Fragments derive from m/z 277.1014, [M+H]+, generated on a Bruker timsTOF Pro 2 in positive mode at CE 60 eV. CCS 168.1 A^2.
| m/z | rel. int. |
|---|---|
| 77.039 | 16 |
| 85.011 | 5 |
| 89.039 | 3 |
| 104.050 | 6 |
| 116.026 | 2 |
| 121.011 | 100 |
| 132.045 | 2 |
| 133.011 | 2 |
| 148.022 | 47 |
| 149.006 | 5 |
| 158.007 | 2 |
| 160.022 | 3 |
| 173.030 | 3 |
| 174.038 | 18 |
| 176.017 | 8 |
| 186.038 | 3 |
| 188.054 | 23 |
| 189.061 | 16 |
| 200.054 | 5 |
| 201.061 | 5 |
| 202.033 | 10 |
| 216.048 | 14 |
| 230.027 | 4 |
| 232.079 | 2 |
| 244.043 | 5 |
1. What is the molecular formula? C14H16N2O2S
2. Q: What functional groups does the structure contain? amide, phenol, benzene ring, thiazole
3. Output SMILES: CC(C)(C)c1nc(-c2ccc(O)c(C(N)=O)c2)cs1
4. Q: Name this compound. 5-(2-tert-butyl-1,3-thiazol-4-yl)-2-hydroxybenzamide
